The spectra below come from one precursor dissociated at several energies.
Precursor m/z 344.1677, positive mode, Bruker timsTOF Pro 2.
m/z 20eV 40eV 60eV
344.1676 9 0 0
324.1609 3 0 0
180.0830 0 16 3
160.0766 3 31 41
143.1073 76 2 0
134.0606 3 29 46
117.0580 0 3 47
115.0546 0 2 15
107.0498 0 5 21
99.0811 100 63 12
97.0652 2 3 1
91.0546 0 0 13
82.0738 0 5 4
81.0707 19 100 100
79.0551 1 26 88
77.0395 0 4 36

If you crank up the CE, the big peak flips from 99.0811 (C6H11O+) to 81.0707 (C6H9+).
How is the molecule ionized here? [M+H]+. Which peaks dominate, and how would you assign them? 143.1073 C8H15O2+; 134.0606 C8H8NO+; 99.0811 C6H11O+; 91.0546 C7H7+; 81.0707 C6H9+. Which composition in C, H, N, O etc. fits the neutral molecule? C17H23F2NO4. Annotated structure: Cc1cccc(OC(F)F)c1NC(=O)C(C)OCC1CCCCO1.
